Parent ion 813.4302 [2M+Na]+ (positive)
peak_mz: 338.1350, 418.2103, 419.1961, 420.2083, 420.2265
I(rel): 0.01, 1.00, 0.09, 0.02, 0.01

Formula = C23H29N3O3
Fragments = 418.2103 C23H29N3NaO3+
Instrument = Bruker timsTOF Pro 2
Collision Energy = 60 eV
Ccs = 284.0
